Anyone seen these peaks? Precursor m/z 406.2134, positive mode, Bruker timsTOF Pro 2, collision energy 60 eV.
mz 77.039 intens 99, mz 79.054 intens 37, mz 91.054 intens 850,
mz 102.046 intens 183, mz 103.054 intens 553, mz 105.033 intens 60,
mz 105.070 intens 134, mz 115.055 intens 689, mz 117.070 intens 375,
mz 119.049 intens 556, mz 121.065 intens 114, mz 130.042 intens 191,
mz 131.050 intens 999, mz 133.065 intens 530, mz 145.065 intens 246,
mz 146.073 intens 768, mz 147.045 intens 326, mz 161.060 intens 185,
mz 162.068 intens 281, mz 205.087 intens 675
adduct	[M+H]+
formula	C24H27N3O3
precursor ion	C24H28N3O3+
fragments	205.087 C12H13O3+; 131.050 C9H7O+; 119.049 C8H7O+; 115.055 C9H7+; 91.054 C7H7+
diagnostic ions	91.054 = benzyl/tropylium
rdbe	13
groups	amide, methoxy, tertiary amine, nitrile, benzene ring, piperazine
smiles	C=CCc1cc(C(=O)N2CCN(Cc3ccc(C#N)cc3)CC2)cc(OC)c1OC
